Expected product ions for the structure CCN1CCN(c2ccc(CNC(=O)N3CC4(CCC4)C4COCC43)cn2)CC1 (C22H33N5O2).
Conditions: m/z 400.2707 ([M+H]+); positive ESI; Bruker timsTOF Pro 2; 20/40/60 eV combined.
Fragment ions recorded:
LARGE (over 30%): m/z 176.083; 400.272
MEDIUM (5 to 30%): m/z 133.077; 134.084; 192.150; 202.098; 204.150; 247.156; 329.198
SMALL (up to 5%): m/z 121.077; 204.114
